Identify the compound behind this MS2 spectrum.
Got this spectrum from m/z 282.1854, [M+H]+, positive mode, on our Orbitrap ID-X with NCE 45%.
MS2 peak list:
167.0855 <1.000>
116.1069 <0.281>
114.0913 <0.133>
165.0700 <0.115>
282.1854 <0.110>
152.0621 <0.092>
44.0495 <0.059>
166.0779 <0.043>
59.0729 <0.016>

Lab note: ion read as [M+H]+, so M = 282.1854 - 1.0073 = 281.1781 Da.
At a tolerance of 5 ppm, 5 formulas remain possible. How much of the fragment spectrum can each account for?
C11H25ClFN5 -0.5 ppm, 4%
C19H23NO +0.6 ppm, 100%
C9H21F2N7O +2.0 ppm, 86%
C11H27N3O3S +2.9 ppm, 28%
C16H24FNO2 -3.5 ppm, 28%
The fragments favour C19H23NO (+0.6 ppm; RDBE 9).
Product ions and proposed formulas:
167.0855 C13H11+, loss of C6H13NO
166.0779 C13H10+, loss of C6H14NO
165.0700 C13H9+, loss of C6H15NO
116.1069 C6H14NO+, loss of C13H10
114.0913 C6H12NO+, loss of C13H12
44.0495 C2H6N+, loss of C17H18O
Name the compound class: Benzene and substituted derivatives / Diphenylmethanes
Spectrum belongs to diphenylpyraline (C19H23NO); structure given as CN1CCC(OC(c2ccccc2)c2ccccc2)CC1.
